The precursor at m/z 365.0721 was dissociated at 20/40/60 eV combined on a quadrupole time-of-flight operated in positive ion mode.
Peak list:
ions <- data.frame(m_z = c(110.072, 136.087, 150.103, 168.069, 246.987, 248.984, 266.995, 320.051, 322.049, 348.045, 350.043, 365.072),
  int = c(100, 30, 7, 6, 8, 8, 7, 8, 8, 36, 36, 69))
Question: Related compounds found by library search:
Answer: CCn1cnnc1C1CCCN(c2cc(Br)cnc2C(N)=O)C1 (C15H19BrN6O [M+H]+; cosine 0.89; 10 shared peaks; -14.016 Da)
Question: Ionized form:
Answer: [M+H]+
Question: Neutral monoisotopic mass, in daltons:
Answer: 364.0647
Question: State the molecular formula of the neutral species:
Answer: C14H17BrN6O
Question: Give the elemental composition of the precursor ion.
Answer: C14H18BrN6O+
Question: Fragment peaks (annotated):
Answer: 348.045 C14H15BrN5O+, 320.051 C13H15BrN5+, 246.987 C11H8BrN2+, 136.087 C7H10N3+, 110.072 C5H8N3+
Question: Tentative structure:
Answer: Cn1cnnc1C1CCCN(c2cc(Br)cnc2C(N)=O)C1
